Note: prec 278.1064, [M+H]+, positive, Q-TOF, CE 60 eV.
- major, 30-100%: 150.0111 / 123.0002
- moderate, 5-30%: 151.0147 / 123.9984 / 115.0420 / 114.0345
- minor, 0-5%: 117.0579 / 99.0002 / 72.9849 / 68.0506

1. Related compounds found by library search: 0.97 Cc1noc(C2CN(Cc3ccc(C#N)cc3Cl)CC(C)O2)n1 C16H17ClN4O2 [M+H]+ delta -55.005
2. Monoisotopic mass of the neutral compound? 277.0982
3. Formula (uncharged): C14H16ClN3O
4. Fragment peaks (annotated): 150.0111 C8H5ClN+, 123.0002 C7H4Cl+, 117.0579 C8H7N+, 115.0420 C8H5N+, 114.0345 C8H4N+
5. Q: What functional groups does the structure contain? amide; tertiary amine; nitrile; benzene ring; pyrrolidine; aryl chloride
6. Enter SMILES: N#Cc1cc(Cl)ccc1CN1CCC(CC(N)=O)C1
